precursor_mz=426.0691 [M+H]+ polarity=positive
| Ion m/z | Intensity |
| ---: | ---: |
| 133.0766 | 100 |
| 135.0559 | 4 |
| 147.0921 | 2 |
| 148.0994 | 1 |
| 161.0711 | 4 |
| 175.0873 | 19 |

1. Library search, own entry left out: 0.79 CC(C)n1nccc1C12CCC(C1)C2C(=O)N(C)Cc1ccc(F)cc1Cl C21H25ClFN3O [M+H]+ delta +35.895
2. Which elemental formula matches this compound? C18H17ClFN3O4S
3. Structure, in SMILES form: CC(=O)Nc1cc(F)c(S(=O)(=O)N2c3ccccc3NC(=O)C2(C)C)cc1Cl
4. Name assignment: N-{2-chloro-4-[(2,2-dimethyl-3-oxo-1,2,3,4-tetrahydroquinoxalin-1-yl)sulfonyl]-5-fluorophenyl}acetamide
5. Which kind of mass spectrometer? Bruker timsTOF Pro 2
6. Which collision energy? 40 eV
7. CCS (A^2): 178.6
